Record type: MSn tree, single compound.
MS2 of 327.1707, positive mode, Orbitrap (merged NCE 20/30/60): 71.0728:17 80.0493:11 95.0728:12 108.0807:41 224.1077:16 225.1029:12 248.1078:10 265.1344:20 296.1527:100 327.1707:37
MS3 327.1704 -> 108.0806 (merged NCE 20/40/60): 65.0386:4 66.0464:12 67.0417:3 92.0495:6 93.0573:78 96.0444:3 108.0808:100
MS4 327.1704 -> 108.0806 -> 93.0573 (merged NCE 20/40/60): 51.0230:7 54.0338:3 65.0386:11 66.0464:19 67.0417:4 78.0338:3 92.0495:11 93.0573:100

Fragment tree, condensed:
C19H23N2O3+ -(C12H13NO3)-> C7H10N+ -(CH3)-> C6H7N+
1. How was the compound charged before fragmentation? [M+H]+
2. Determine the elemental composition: C19H22N2O3
3. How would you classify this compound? Organoheterocyclic compounds > Indoles and derivatives
4. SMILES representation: CCC1=NC2CC3(C(=O)N(OC)c4ccccc43)C3CC1C2CO3
5. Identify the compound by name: Humantenmine
